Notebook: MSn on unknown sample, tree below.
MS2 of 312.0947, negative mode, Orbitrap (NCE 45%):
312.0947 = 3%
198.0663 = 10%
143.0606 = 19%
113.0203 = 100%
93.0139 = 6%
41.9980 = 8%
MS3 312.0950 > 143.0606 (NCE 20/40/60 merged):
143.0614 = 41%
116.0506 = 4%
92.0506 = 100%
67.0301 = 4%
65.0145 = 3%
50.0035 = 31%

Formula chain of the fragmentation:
C17H12F2N3O- -(C8H5F2NO)-> C9H7N2-
- Anyone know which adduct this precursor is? [M-H]-
- Deduce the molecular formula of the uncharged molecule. C17H13F2N3O
- Inferred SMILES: O=C(NCc1ccc(-n2ccnc2)cc1)c1ccc(F)c(F)c1
- Which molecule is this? 3,4-DIFLUORO-N-{[4-(1H-IMIDAZOL-1-YL)PHENYL]METHYL}BENZAMIDE
